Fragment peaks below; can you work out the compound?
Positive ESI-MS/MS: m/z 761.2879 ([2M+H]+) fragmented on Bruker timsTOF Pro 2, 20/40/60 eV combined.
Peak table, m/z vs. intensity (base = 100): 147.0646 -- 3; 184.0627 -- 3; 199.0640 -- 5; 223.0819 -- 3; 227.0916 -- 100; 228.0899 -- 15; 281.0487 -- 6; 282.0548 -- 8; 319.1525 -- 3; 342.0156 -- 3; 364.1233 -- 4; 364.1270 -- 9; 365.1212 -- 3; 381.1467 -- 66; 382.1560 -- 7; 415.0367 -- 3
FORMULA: C19H17FN6O2
SMILES: c1(CNc2ccc(C(N)=O)c(F)c2)nnc2n(CC)c(=O)c3ccccc3n12
